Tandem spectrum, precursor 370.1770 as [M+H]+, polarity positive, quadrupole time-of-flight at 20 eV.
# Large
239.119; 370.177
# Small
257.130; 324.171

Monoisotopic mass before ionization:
369.1689
Molecular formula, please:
C20H23N3O4
Assigned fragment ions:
239.119 C15H15N2O+
Proposed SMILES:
n1c(C(=O)N2CCOC(C(=O)O)C2)c2c(n1-c1ccc(CC)cc1)CCC2
